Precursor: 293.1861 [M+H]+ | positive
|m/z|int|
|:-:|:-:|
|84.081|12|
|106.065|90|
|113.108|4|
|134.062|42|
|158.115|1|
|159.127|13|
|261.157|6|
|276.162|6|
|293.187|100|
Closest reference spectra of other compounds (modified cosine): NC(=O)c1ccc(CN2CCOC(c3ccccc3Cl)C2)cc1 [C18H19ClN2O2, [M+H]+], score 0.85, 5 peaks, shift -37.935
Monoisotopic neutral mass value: 292.1787
Assigned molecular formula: C16H24N2O3
Can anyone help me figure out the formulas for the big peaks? 276.162 C16H22NO3+, 159.127 C8H17NO2+, 134.062 C8H8NO+, 106.065 C7H8N+, 84.081 C5H10N+
What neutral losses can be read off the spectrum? H3N (ammonia) to 276.162
Deduced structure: COCC1CN(Cc2ccc(C(N)=O)cc2)CC(C)(C)O1
Instrument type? Bruker timsTOF Pro 2
Energy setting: stepped 20/40/60 eV
CCS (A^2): 192.2
